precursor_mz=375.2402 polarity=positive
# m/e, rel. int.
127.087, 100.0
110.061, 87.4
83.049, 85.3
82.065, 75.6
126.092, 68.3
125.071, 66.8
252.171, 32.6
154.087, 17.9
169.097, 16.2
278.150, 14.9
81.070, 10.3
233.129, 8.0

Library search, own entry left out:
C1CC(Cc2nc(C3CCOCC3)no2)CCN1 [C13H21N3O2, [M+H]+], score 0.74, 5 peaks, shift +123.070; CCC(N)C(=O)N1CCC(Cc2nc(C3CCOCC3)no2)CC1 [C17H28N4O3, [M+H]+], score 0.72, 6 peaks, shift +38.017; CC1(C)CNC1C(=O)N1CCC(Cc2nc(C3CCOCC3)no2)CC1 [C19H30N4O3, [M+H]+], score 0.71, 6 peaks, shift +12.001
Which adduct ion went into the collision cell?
[M+H]+
Possible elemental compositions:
C17H31FN4O4 (0.0 ppm), C18H35N2O4P (-1.4 ppm), C11H32FN8O3P (+2.7 ppm), C20H30N4O3 (+3.0 ppm), C20H38O2S2 (+4.3 ppm); 31 CHNOPSFCl formulas within 10 ppm
Elemental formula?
C20H30N4O3
Give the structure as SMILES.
C1(c2noc(CC3CCN(C(=O)NC4C5CCCC54)CC3)n2)CCOCC1
Instrument:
Bruker timsTOF Pro 2
CE:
40 eV
CCS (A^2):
185.1
